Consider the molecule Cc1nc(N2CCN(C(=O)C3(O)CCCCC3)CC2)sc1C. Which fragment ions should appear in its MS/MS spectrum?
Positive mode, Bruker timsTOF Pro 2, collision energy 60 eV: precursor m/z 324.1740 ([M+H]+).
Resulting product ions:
77.040(5) <C6H5+>|79.056(26) <C6H7+>|81.071(55) <C6H9+>|85.011(4)|87.027(21)|99.082(10) <C6H11O+>|102.038(4)|113.030(3) <C5H7NS+>|114.038(7) <C5H8NS+>|127.033(4) <C5H7N2S+>|127.045(5)|128.054(14)|129.049(15) <C5H9N2S+>|141.049(9) <C6H9N2S+>|153.049(9) <C7H9N2S+>|155.064(100) <C7H11N2S+>|167.065(2) <C8H11N2S+>|180.059(2) <C8H10N3S+>|181.080(6) <C9H13N2S+>|198.106(12) <C9H16N3S+>
